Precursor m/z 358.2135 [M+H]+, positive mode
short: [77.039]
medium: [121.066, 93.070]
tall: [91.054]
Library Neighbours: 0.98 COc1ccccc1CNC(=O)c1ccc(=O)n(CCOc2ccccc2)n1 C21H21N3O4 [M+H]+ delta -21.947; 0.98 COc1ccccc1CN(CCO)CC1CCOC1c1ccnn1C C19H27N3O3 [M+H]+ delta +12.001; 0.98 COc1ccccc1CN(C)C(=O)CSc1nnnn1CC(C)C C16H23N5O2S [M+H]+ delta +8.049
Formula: C20H27N3O3
Fragments: 121.066 C8H9O+; 93.070 C7H9+; 91.054 C7H7+
Groups: methoxy; urea; benzene ring
Smiles: CCc1noc(CC)c1CNC(=O)N(Cc1ccccc1OC)C1CC1
Instrument: Bruker timsTOF Pro 2
Collision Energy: 60 eV
Ccs: 186.2
